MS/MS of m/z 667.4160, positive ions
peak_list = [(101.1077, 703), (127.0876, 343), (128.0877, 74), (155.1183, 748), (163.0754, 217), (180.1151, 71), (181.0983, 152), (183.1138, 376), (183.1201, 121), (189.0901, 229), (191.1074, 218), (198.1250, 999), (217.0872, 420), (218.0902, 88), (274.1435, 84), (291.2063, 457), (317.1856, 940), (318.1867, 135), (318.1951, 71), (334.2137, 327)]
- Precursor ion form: [2M+H]+
- Top-ranked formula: C18H27N3O3
- Main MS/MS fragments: 317.1856 C18H25N2O3+; 291.2063 C17H27N2O2+; 198.1250 C9H16N3O2+; 155.1183 C8H15N2O+; 101.1077 C5H13N2+
- Which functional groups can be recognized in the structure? amide, urea, benzene ring
- Translate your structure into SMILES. Cc1cc(C)c(C)c(OCCC(=O)N2CCCN(C(N)=O)CC2)c1
- MS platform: Bruker timsTOF Pro 2
- Energy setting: 60 eV
- Collision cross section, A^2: 242.1
